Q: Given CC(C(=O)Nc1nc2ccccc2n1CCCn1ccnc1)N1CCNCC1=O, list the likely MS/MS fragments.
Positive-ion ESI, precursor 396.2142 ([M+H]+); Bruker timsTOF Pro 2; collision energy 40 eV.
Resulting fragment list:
strong (>30%): 99.0919 [C5H11N2+] 127.0872 [C6H11N2O+] 174.1032 [C10H12N3+]
medium (5-30%): 155.0823 [C7H11N2O2+] 225.1137 [C13H13N4+]
weak (<5%): 70.0653 [C4H8N+] 125.0717 [C6H9N2O+] 242.1400 [C13H16N5+]
